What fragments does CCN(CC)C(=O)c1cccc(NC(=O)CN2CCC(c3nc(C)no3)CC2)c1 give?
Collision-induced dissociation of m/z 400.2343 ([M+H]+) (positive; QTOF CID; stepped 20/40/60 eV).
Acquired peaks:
	180.114=1.00
	400.235=0.99
	137.072=0.17
	327.146=0.14
	96.082=0.09
	243.113=0.04
	178.098=0.02
CCS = 202.7
